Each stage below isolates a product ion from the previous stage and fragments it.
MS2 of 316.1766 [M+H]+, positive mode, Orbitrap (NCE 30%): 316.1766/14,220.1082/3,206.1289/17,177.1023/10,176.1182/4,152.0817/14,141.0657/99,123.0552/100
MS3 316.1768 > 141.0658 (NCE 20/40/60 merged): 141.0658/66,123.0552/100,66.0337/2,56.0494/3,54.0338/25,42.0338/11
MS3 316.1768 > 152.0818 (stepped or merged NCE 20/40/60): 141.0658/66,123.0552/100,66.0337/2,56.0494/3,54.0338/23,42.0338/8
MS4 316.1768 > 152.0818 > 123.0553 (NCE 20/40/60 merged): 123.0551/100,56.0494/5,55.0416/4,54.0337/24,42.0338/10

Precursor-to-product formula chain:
C16H22N5O2+ -(C9H12N2O)-> C7H10N3O+ -(CH3N)-> C6H7N2O+
formula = C16H21N5O2
smiles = n1(C)nc(C)cc1C(=O)N1CCC(COc2ccc(C)nn2)C1
